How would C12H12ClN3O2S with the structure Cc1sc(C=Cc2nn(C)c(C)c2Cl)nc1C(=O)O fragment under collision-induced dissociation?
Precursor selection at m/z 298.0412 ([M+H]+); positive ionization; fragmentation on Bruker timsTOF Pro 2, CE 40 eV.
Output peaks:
peak_list <- data.frame(Mz = c(70.996, 98.990, 153.022, 159.080, 164.041, 167.037, 180.033, 181.041, 182.048, 187.010, 194.049, 199.010, 216.060, 217.067, 252.036, 280.031),
  rel_int = c(0.21, 0.32, 0.09, 0.13, 0.35, 0.19, 0.13, 0.11, 0.17, 0.47, 0.17, 0.13, 0.34, 1.00, 0.10, 0.29),
  ann = c(NA, NA, "C7H6ClN2+", NA, NA, NA, NA, NA, NA, NA, NA, NA, "C11H10N3S+", "C11H11N3S+", "C11H11ClN3S+", "C12H11ClN3OS+"))
CCS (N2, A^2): 169.3
